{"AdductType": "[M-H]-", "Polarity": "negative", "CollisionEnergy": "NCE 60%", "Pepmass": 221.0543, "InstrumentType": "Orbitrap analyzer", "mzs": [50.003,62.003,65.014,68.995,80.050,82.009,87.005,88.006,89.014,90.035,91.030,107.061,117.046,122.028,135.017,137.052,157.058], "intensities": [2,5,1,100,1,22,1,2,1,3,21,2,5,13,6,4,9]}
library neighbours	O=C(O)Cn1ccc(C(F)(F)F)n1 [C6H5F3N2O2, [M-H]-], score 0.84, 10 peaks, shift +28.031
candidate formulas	C8H9F3N2O2 (-0.2 ppm), C9H13F2O2P (-2.5 ppm), C6H14N4OS2 (+3.0 ppm); 6 CHNOPSFCl formulas within 5 ppm
formula	C8H9F3N2O2
smiles	CCC(C(=O)O)n1ccc(C(F)(F)F)n1
